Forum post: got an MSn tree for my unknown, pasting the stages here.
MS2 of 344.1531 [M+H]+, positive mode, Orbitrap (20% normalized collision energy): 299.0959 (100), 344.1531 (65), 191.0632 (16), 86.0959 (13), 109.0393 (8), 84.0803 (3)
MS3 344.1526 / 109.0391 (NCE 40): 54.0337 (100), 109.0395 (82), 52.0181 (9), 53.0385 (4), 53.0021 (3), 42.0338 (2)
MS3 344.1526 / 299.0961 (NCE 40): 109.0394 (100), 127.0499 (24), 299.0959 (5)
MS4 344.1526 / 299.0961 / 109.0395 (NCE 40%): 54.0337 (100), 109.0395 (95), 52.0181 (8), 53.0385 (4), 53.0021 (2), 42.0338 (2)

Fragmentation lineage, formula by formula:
C17H22N5OS+, minus C12H17N3S gives C5H5N2O+
C17H22N5OS+, minus C2H7N gives C15H15N4OS+, minus C10H10N2S gives C5H5N2O+
formula: C17H21N5OS
smiles: CN(C)CCCN(C(=O)c1ccn(C)n1)c1nc2ccccc2s1
